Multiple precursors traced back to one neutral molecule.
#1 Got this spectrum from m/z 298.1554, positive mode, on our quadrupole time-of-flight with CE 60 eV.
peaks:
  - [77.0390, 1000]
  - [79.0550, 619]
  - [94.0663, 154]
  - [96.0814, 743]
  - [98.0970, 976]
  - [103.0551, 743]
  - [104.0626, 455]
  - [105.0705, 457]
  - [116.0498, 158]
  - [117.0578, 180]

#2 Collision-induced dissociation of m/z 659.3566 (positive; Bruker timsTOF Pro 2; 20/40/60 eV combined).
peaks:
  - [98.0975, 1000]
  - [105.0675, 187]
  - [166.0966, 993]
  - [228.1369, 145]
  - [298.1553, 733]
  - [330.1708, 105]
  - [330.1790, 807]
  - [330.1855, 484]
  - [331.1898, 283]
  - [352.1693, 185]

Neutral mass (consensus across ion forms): 329.1743 from 298.1554 as [M+H-CH3OH]+, 329.1747 from 659.3566 as [2M+H]+
Elemental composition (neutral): C18H23N3O3. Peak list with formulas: from the [2M+H]+ precursor, 298.1553 C17H20N3O2+, 228.1369 C15H18NO+, 166.0966 C8H12N3O+, 98.0975 C6H12N+. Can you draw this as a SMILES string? c1(COC)cccc(CC(=O)N2CCCCCC2c2ncon2)c1. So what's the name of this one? 2-[3-(methoxymethyl)phenyl]-1-[2-(1,2,4-oxadiazol-3-yl)azepan-1-yl]ethan-1-one.
